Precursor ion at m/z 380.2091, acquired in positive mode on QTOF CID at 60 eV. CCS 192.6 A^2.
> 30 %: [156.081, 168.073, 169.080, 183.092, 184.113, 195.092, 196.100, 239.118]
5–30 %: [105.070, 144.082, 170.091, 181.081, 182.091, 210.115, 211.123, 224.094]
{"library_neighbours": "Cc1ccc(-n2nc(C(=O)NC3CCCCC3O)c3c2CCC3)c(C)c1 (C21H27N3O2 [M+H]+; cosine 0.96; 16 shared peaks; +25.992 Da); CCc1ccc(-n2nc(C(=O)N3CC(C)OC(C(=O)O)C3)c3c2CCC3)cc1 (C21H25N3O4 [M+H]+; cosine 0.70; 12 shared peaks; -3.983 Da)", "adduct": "[M+H]+", "candidate_formulas": "C13H27ClFN9O (+1.9 ppm), C21H25N5O2 (+2.6 ppm), C13H30ClN9S (-4.0 ppm), C18H29N5O2S (-6.3 ppm); 43 CHNOPSFCl formulas within 10 ppm", "formula": "C21H25N5O2", "precursor_ion": "C21H26N5O2+", "rdbe": "12", "smiles": "c1cc(-n2nc(C(=O)N(C)CCc3noc(C)n3)c3c2CCC3)c(C)cc1C"}
